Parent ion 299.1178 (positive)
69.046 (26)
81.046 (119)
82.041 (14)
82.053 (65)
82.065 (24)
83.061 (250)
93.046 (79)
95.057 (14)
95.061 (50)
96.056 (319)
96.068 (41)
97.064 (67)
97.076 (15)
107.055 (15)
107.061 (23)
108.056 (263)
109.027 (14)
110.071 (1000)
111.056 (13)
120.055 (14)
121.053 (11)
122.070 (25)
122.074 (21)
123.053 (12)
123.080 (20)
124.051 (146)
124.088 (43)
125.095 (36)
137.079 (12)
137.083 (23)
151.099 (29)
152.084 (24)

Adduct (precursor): [M+H]+. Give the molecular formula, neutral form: C12H18N4O3S. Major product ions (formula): 124.051 C5H6N3O+, 110.071 C5H8N3+, 108.056 C5H6N3+, 96.056 C4H6N3+, 83.061 C4H7N2+. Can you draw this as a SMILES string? Cn1cc(N2CCN(S(=O)(=O)C3(C)CC3)CC2=O)cn1. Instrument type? Bruker timsTOF Pro 2. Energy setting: 60 eV. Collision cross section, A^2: 171.2.
